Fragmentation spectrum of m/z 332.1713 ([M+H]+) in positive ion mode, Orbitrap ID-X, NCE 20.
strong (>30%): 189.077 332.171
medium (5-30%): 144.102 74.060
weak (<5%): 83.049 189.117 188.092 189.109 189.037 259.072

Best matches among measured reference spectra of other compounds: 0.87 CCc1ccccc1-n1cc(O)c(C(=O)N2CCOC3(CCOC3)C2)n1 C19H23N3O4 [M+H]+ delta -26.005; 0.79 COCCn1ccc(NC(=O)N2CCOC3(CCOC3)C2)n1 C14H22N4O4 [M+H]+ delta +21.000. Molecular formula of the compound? C16H21N5O3. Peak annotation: 189.077 C9H9N4O+; 144.102 C7H14NO2+; 74.060 C3H8NO+. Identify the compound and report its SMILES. Cc1nn(C)c2ncc(NC(=O)N3CCOC4(CCOC4)C3)cc12.
